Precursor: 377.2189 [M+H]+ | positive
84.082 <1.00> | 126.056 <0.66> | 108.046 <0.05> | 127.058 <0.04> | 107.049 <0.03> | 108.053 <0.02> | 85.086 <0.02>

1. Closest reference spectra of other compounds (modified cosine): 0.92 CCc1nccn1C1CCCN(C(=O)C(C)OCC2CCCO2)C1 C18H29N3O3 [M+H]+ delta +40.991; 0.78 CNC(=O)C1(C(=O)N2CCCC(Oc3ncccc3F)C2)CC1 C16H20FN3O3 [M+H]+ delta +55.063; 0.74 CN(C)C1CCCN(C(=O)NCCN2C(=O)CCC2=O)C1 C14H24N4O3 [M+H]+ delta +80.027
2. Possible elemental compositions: C19H28N4O4 (+1.5 ppm), C15H32F3N2O3P (+3.6 ppm), C14H29ClN8O2 (+3.8 ppm), C20H29FN4S (+5.1 ppm), C14H26F2N8O2 (-8.1 ppm); 44 CHNOPSFCl formulas within 10 ppm
3. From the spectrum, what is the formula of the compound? C19H28N4O4
4. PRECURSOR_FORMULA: C19H29N4O4+
5. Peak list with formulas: 126.056 C6H8NO2+; 108.046 C6H6NO+; 84.082 C5H10N+
6. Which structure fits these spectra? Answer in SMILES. Cc1cc(O)cc(=O)n1CCC(=O)N1CCN(C(=O)CN2CCCC2)CC1
7. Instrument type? Bruker timsTOF Pro 2
8. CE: 60 eV
9. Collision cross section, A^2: 184.8
